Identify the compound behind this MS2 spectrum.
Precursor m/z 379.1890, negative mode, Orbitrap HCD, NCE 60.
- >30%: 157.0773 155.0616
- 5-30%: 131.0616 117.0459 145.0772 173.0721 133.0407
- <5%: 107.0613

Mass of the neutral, [M-H]- basis: 379.1890 + 1.0073 = 380.1963 Da
formula_candidates=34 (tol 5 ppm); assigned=C20H24N6O2; error=+0.5 ppm; rdbe=12
Proposed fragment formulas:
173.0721 C10H9N2O-, loss of C10H14N4O
157.0773 C10H9N2-, loss of C10H14N4O2
155.0616 C10H7N2-, loss of C10H16N4O2
145.0772 C9H9N2-, loss of C11H14N4O2
133.0407 C7H5N2O-, loss of C13H18N4O
131.0616 C8H7N2-, loss of C12H16N4O2
117.0459 C7H5N2-, loss of C13H18N4O2
Fragment-to-structure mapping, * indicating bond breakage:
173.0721 *Nc1ccccc1N1CCCC1=O
133.0407 *NC(=O)Nc1ccccc1*
With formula C20H24N6O2, the structure that explains the spectrum is O=C(Nc1ccccc1N1CCCC1=O)NC1CCCN(c2ncccn2)C1.
Stereochemistry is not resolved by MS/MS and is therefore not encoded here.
